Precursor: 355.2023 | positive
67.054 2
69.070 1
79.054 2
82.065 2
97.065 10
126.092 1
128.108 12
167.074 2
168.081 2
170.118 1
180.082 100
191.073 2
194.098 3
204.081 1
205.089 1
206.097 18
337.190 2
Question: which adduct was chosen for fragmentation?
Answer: [M+H]+
Question: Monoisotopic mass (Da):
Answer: 354.1943
Question: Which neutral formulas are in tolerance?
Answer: C14H26N8OS (0.0 ppm), C21H26N2O3 (+1.9 ppm), C19H28F2N2S (+2.5 ppm), C16H35ClN2S2 (+5.7 ppm); 44 CHNOPSFCl formulas within 10 ppm
Question: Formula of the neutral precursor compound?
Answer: C21H26N2O3
Question: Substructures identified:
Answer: alcohol, secondary amine, benzene ring, indole
Question: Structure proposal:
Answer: OC(CNCC1(O)CCOCC1)Cn1c2ccccc2c2ccccc21
Question: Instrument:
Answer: Bruker timsTOF Pro 2
Question: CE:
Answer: 40 eV
Question: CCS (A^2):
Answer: 178.6
